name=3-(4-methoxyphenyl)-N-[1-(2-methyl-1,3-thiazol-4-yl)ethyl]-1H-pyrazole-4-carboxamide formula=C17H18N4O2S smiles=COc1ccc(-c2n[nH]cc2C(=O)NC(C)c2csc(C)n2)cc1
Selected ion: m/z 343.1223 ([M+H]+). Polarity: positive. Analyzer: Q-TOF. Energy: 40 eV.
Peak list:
Faint: 85.0107 158.0481 [C9H6N2O+] 128.0342. Moderate: 174.0556 146.0606 186.0426 [C10H6N2O2+]. Intense: 201.0664 [C11H9N2O2+] 126.0377 [C6H8NS+].
CCS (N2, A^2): 181.5
